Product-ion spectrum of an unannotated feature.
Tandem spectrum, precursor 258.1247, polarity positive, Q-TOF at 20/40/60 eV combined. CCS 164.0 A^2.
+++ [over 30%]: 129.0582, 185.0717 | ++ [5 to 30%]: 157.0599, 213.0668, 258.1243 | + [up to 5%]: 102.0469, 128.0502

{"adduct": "[M+H]+", "formula": "C14H15N3O2", "smiles": "CCNC(=O)CNC(=O)c1ccnc2ccccc12"}
